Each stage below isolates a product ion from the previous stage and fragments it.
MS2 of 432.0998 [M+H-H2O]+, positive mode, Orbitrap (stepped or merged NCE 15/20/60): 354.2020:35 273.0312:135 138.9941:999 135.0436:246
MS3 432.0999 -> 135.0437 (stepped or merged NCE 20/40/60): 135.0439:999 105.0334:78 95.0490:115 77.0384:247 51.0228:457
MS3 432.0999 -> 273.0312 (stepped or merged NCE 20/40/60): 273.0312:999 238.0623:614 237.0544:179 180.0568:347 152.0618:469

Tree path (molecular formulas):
C25H19ClNO4+ -(C17H12ClNO2)-> C8H7O2+
{"formula": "C25H20ClNO5", "smiles": "CC(C(=O)c1ccc(Cl)cc1)C1(O)C(=O)N(Cc2ccc3c(c2)OCO3)c2ccccc21"}
